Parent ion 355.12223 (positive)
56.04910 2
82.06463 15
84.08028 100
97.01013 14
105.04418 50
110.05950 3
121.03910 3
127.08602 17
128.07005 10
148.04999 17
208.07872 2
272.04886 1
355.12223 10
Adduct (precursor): [M+H]+. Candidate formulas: C18H18N4O2S (-0.3 ppm), C16H20FN2O4P (+1.4 ppm), C19H19N2O3P (+4.6 ppm); 46 CHNOPSFCl formulas within 5 ppm. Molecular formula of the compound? C18H18N4O2S. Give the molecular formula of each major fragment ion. 148.04999 C7H6N3O+; 105.04418 C6H5N2+; 84.08028 C5H10N+. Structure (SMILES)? O=C(Cc1ccsc1)N1CCCCC1c1nc(-c2ccncc2)no1. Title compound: 1-{2-[3-(PYRIDIN-4-YL)-1,2,4-OXADIAZOL-5-YL]PIPERIDIN-1-YL}-2-(THIOPHEN-3-YL)ETHAN-1-ONE. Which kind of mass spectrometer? Orbitrap ID-X. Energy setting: NCE 45%.
